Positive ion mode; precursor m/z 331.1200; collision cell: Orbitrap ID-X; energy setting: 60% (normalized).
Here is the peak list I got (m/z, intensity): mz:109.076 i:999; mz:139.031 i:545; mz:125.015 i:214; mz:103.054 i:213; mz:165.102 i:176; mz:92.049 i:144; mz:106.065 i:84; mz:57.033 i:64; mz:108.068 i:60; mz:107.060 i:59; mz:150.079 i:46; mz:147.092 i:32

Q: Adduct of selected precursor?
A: [M+H]+
Q: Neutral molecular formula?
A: C18H19ClN2O2
Q: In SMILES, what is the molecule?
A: CCC(=O)Nc1ccc(NC(=O)CCc2ccccc2Cl)cc1
Q: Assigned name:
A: 3-(2-chlorophenyl)-N-[4-(propionylamino)phenyl]propanamide
